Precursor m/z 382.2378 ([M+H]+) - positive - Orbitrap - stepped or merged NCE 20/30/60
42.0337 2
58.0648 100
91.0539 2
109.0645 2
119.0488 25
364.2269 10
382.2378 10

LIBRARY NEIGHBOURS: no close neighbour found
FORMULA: C24H31NO3
PRECURSOR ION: C24H32NO3+
FRAGMENTS: 364.2269 C24H30NO2+, 119.0488 C8H7O+, 58.0648 C3H8N+
RDBE: 10
SMILES: Cc1ccc(C(=O)Oc2ccc(C(CN(C)C)C3(O)CCCCC3)cc2)cc1
NAME: Ansofaxine
